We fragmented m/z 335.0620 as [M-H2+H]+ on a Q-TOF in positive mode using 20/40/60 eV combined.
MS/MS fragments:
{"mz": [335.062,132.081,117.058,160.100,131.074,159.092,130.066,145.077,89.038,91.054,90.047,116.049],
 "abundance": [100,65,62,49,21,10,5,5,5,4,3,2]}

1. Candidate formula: C16H17ClN2O2S
2. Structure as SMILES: c1ccc2c(c1)N(S(=O)(=O)c1cccc(Cl)c1)CCN(C)C2
